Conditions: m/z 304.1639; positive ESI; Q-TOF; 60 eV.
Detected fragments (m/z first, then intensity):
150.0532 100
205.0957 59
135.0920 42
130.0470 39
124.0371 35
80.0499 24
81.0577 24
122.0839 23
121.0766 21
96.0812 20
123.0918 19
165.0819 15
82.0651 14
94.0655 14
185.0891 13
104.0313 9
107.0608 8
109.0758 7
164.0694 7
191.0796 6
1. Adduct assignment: [M+H]+
2. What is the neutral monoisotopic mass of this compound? 303.1558
3. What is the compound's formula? C14H20F3N3O
4. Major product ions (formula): 205.0957 C9H12F3N2+; 135.0920 C8H11N2+; 122.0839 C7H10N2+; 81.0577 C5H7N+; 80.0499 C5H6N+
5. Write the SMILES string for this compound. n1c(C)c(C(C)C(=O)NC(C)C=C)c(C)n1CC(F)(F)F
